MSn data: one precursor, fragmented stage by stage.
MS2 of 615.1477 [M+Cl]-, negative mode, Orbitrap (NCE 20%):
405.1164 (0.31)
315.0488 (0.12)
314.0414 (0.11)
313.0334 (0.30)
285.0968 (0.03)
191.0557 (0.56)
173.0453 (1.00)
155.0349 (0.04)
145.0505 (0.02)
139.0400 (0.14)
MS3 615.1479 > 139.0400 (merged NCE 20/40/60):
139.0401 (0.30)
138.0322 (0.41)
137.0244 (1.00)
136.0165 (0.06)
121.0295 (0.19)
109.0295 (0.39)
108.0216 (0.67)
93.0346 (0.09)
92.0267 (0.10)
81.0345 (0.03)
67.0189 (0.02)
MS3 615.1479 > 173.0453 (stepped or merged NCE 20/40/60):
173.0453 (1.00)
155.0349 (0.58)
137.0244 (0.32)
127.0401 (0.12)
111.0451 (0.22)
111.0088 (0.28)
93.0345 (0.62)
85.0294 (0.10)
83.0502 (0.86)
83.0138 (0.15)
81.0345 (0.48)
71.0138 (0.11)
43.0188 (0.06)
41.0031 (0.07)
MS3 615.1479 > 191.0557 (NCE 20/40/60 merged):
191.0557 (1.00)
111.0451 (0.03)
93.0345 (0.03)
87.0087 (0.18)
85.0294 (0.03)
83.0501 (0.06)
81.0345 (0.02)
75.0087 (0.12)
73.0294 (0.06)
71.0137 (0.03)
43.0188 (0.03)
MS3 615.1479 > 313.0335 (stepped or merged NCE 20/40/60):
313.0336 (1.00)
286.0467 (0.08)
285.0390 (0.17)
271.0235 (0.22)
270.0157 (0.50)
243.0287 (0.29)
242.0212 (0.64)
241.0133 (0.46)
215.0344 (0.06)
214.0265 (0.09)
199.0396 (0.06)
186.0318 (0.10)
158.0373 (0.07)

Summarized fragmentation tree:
C27H32ClO14- -(C20H25ClO11)-> C7H7O3-
C27H32ClO14- -(C20H23ClO9)-> C7H9O5-
C27H32ClO14- -(C20H21ClO8)-> C7H11O6-
1. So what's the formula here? C27H32O14
2. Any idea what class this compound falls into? Organooxygen compounds / Carbohydrates and carbohydrate conjugates
3. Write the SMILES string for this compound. O=C(OCC1OC(Oc2ccc(O)cc2COC(=O)C2(O)C(O)CCC(O)C2O)C(O)C(O)C1O)c1ccccc1
